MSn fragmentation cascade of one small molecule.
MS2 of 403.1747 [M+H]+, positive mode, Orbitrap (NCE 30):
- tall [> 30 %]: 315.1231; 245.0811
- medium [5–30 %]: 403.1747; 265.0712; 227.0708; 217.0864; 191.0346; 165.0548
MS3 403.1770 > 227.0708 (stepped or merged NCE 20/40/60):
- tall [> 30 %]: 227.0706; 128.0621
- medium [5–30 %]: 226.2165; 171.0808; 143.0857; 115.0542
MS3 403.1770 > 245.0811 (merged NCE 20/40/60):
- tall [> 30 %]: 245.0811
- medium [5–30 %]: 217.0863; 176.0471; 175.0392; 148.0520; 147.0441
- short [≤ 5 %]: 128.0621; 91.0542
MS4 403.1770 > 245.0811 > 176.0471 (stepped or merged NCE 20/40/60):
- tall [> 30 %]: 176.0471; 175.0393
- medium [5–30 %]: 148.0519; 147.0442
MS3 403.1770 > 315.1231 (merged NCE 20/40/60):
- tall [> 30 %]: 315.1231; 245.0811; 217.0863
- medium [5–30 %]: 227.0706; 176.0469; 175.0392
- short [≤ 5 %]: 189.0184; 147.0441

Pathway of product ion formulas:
C22H27O7+ -(C8H16O4)-> C14H11O3+
C22H27O7+ -(C8H14O3)-> C14H13O4+ -(C4H5O)-> C10H8O3+
C22H27O7+ -(C4H8O2)-> C18H19O5+
FORMULA: C22H26O7
CLASS: Coumarins and derivatives / Furanocoumarins
SMILES: CC(C)C(=O)OC1c2cc3ccc(=O)oc3cc2OC1C(C)(C)OC(=O)C(C)C
